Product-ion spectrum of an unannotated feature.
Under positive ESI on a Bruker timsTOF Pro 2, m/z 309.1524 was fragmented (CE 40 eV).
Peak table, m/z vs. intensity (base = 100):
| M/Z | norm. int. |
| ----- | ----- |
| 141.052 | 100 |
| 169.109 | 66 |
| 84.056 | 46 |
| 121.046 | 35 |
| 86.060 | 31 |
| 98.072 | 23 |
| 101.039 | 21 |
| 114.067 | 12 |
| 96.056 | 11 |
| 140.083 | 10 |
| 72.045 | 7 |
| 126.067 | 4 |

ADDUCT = [M+H]+
FORMULA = C15H18F2N4O
SMILES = CC(c1ccc(F)cc1F)N1CCOC(c2nncn2C)C1
